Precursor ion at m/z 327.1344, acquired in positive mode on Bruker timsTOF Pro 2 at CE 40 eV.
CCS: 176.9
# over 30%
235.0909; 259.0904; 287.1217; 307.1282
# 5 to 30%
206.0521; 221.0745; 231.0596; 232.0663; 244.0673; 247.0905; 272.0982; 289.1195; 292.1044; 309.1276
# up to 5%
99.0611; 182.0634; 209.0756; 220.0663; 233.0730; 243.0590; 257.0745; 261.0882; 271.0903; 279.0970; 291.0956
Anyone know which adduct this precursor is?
[M+H]+
Determine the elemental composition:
C16H20F2N2OS
Predicted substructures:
thiophene; pyrimidine
Identify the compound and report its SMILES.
c1(C(C)(C)C)cc2c(=O)[nH]c(C3CCCC(F)(F)C3)nc2s1
